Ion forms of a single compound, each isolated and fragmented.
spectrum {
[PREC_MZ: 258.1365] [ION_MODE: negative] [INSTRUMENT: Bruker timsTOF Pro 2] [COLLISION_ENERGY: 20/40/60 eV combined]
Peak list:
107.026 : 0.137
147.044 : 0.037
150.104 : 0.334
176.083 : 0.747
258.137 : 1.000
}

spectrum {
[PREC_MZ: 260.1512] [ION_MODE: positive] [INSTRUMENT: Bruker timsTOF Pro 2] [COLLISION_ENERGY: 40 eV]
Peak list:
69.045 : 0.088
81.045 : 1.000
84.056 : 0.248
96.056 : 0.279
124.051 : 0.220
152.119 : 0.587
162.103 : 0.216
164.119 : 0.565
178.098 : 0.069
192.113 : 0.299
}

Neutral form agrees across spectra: 259.1438 from 258.1365 as [M-H]-; 259.1439 from 260.1512 as [M+H]+.
Q: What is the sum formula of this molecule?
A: C13H17N5O
Q: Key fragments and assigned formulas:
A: from the [M-H]- precursor, 176.083 C9H10N3O-, 150.104 C8H12N3-, 147.044 C7H5N3O-, 107.026 C5H3N2O-
Q: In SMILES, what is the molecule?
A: O=C(Cn1cccn1)Nc1cc(C2CCCC2)[nH]n1
Q: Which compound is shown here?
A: N-(5-cyclopentyl-1H-pyrazol-3-yl)-2-(1H-pyrazol-1-yl)acetamide
